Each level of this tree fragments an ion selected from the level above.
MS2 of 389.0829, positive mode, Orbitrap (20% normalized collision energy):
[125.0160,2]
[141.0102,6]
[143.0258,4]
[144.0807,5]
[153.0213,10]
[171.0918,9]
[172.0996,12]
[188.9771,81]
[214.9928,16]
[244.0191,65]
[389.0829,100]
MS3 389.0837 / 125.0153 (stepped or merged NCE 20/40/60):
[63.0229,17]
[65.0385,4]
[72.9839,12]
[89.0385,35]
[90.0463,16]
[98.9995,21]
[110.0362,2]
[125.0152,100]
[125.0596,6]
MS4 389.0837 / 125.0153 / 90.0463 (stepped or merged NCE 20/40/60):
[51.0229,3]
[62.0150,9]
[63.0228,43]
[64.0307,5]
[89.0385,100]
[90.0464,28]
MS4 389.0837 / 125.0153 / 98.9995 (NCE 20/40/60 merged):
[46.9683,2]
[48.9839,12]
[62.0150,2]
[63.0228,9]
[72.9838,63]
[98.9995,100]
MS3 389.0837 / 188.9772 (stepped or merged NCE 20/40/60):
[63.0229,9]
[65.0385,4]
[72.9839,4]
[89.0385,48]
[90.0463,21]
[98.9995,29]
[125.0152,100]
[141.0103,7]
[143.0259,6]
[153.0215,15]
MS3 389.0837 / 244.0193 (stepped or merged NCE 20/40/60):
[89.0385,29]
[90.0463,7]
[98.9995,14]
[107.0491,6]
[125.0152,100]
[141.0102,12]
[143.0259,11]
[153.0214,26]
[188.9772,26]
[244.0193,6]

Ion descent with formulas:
C18H18ClN4O2S+, minus C11H12N4O2S gives C7H6Cl+, minus Cl gives C7H6+
C18H18ClN4O2S+, minus C11H12N4O2S gives C7H6Cl+, minus C2H2 gives C5H4Cl+
C18H18ClN4O2S+, minus C11H12N4 gives C7H6ClO2S+
C18H18ClN4O2S+, minus C8H7N3 gives C10H11ClNO2S+
1. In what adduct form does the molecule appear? [M+H]+
2. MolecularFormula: C18H17ClN4O2S
3. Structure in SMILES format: Cc1ccc(Cl)cc1S(=O)(=O)N1CC(n2cc(-c3ccccc3)nn2)C1
